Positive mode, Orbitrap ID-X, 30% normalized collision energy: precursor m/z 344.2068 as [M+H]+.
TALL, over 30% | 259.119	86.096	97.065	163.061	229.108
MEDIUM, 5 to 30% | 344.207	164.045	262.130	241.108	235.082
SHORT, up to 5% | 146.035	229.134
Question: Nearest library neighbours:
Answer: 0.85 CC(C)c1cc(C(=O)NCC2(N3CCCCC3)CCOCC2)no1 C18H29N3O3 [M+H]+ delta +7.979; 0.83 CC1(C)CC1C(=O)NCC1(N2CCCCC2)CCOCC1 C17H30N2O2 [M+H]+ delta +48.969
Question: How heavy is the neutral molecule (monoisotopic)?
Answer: 343.2008
Question: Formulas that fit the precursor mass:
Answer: C10H29N7O4S (-1.9 ppm), C11H30FN7S2 (+2.1 ppm), C18H25N5O2 (-3.8 ppm), C10H26FN7O5 (+4.6 ppm); 17 CHNOPSFCl formulas within 5 ppm
Question: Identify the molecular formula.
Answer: C18H25N5O2
Question: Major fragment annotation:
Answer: 259.119 C13H15N4O2+; 97.065 C6H9O+; 86.096 C5H12N+
Question: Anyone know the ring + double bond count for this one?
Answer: 9
Question: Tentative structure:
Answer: O=C(NCC1(N2CCCCC2)CCOCC1)c1ccc2[nH]cnc2n1
